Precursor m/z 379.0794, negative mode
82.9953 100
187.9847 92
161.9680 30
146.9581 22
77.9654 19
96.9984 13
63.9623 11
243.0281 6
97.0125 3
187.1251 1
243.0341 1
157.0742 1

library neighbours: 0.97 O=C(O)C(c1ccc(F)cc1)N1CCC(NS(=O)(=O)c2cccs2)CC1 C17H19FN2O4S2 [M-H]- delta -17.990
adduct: [M-H]-
neutral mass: 380.0864
formula: C17H20N2O4S2
fragments: 187.9847 C6H6NO2S2-; 161.9680 C4H4NO2S2-; 146.9581 C4H3O2S2-; 82.9953 C4H3S-; 77.9654 NO2S-
smiles: O=C(O)C(c1ccccc1)N1CCC(NS(=O)(=O)c2cccs2)CC1
instrument: Bruker timsTOF Pro 2
collision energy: 60 eV
ccs: 205.3
